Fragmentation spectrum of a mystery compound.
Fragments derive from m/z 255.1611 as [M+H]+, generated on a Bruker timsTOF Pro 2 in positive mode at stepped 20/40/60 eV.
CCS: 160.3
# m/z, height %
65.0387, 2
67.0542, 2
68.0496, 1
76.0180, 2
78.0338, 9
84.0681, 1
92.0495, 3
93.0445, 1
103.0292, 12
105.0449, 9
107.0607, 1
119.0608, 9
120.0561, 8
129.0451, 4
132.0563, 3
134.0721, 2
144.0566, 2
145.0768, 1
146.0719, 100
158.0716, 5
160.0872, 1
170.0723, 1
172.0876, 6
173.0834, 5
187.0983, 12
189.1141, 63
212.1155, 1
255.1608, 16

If [M+H]+ is correct, the neutral compound is 255.1611 - 1.0073 = 254.1538 Da.
Mass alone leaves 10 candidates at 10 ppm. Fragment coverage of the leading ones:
C12H19FN4O -1.8 ppm, 21%
C15H18N4 +2.7 ppm, 100%
C14H23ClN2 -4.5 ppm, 8%
C7H22N6O2S +5.2 ppm, 10%
Highest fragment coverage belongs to C15H18N4, which deviates by +2.7 ppm and has RDBE 9.
Going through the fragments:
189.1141 C10H13N4+, loss of C5H6
187.0983 C10H11N4+, loss of C5H8
146.0719 C8H8N3+, loss of C7H11N
119.0608 C7H7N2+, loss of C8H12N2
105.0449 C6H5N2+, loss of C9H14N2
103.0292 C6H3N2+, loss of C9H16N2
78.0338 C5H4N+, loss of C10H15N3
Substructure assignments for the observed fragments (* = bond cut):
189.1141 *N1CCN(c2ncccc2C#N)CC1
187.0983 *N1CCN(c2ncccc2C#N)CC1
105.0449 *c1ncccc1C#N
103.0292 *c1ncccc1C#N
The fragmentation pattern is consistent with CC(C)(C#C)N1CCN(c2ncccc2C#N)CC1, formula C15H18N4.
